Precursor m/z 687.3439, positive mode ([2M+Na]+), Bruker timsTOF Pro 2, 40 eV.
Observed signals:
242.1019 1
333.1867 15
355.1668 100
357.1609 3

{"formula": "C15H28N2O4S"}
